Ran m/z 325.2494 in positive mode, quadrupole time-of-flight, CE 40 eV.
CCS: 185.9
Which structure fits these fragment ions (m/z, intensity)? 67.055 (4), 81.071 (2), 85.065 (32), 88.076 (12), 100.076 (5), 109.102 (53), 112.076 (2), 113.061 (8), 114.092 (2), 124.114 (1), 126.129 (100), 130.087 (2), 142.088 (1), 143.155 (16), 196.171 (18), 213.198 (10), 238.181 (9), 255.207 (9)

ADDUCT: [M+H]+
NEUTRAL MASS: 324.2413
PRECURSOR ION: C18H33N2O3+
FRAGMENTS: 126.129 C8H16N+; 109.102 C8H13+; 85.065 C5H9O+
FORMULA: C18H32N2O3
RDBE: 4
GROUPS: amide
SMILES: CCCC(=O)NCC1CCC(CNC(=O)C2CCOCC2)CC1
